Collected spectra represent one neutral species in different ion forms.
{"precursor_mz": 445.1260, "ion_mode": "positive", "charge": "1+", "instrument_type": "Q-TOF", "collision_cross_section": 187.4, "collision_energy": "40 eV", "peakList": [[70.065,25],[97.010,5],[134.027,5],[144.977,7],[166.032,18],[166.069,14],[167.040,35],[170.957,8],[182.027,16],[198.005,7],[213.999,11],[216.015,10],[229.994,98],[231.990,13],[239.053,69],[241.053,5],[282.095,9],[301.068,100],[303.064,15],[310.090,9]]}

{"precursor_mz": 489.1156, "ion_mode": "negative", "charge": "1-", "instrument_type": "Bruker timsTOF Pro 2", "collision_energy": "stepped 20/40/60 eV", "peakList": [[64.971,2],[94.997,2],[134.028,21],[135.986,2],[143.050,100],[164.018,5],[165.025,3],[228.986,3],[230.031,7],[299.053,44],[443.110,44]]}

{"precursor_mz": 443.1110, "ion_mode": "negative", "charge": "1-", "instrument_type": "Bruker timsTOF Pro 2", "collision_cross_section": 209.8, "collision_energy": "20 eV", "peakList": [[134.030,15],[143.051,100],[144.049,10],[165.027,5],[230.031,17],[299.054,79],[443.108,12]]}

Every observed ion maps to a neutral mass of 444.1187 from 445.1260 as [M+H]+; 444.1174 from 489.1156 as [M+HCOO]-; 444.1183 from 443.1110 as [M-H]-.
{"formula": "C22H24N2O4S2", "fragments": "from the [M+H]+ precursor, 301.068 C12H17N2O3S2+, 229.994 C8H8NO3S2+, 167.040 C8H9NOS+, 166.032 C8H8NOS+, 70.065 C4H8N+", "smiles": "c1(CC(=O)NCCOc2ccc3ccccc3c2)ccc(S(=O)(=O)N2CCCC2)s1"}
